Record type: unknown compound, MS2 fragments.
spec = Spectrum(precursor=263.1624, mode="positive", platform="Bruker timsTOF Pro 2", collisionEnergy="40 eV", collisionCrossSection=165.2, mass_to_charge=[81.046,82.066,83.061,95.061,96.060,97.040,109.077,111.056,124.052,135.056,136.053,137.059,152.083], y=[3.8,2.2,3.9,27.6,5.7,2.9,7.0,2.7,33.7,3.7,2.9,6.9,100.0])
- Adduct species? [M+H]+
- Top-ranked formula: C12H18N6O
- SMILES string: CCc1nn(C)cc1NC(=O)NCc1c[nH]nc1C
